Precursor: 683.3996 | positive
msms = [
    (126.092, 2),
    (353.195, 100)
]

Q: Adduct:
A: [2M+Na]+
Q: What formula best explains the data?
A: C18H26N4O2
Q: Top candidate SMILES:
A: CN1CCN(CC(=O)N2CCCC(C(N)=O)C2)Cc2ccccc21
Q: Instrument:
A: Bruker timsTOF Pro 2
Q: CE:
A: 60 eV
Q: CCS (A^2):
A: 248.8
